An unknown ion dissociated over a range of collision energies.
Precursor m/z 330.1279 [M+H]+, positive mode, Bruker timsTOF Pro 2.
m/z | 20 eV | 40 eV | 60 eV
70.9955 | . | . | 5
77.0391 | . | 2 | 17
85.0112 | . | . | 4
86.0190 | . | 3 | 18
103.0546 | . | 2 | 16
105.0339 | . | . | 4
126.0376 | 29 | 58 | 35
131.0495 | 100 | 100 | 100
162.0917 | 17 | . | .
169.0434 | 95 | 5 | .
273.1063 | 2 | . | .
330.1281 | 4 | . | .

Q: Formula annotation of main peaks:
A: 169.0434 C7H9N2OS+, 162.0917 C10H12NO+, 131.0495 C9H7O+, 126.0376 C6H8NS+, 103.0546 C8H7+, 77.0391 C6H5+
Q: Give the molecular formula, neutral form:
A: C17H19N3O2S
Q: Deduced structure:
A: Cc1nc(CNC(=O)N(C)Cc2cc3ccccc3o2)sc1C
